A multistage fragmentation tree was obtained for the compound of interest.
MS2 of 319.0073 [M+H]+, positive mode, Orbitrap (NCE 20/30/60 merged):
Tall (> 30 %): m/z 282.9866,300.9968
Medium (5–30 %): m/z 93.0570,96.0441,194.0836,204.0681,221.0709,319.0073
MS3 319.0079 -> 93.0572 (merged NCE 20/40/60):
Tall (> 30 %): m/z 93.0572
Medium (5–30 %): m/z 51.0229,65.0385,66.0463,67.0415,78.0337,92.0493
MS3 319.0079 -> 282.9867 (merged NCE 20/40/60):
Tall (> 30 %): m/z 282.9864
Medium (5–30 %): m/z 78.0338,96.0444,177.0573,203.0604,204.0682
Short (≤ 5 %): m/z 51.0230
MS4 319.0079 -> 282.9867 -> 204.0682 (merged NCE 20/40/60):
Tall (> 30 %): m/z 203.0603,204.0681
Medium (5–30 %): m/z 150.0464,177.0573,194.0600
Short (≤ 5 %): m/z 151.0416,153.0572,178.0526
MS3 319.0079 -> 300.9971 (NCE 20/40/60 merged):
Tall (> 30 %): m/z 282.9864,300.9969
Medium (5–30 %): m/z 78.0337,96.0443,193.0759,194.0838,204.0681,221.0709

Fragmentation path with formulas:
C14H12BrN2O2+ -(C8H5BrNO2)-> C6H7N+
C14H12BrN2O2+ -(H4O2)-> C14H8BrN2+ -(Br)-> C14H8N2+
C14H12BrN2O2+ -(H2O)-> C14H10BrN2O+
Formula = C14H11BrN2O2
Class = Organoheterocyclic compounds > Indoles and derivatives > Indolines
Smiles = C1(=O)Nc2ccc(Br)cc2C1(O)Cc1ccccn1
